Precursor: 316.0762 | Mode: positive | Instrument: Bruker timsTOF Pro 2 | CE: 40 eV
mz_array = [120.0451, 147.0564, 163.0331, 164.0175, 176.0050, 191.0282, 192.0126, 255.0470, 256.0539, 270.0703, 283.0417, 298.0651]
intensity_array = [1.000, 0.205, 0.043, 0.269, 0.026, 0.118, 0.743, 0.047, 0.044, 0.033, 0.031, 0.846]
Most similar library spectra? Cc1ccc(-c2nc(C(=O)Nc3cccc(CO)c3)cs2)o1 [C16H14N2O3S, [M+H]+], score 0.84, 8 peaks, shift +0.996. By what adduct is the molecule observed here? [M+H]+. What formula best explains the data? C15H13N3O3S. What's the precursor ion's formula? C15H14N3O3S+. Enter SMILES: Cc1ccc(-c2nc(C(=O)Nc3cccn(C)c3=O)cs2)o1.
